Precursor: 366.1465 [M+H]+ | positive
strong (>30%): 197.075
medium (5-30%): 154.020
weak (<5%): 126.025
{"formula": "C15H22F3N3O2S", "precursor_ion": "C15H23F3N3O2S+", "groups": "urea; morpholine; thiazole; trifluoromethyl", "smiles": "Cc1nc(CC(C)C)c(NC(=O)N2CCOC(C(F)(F)F)C2C)s1", "instrument": "Bruker timsTOF Pro 2", "collision_energy": "40 eV", "ccs": "183.7"}
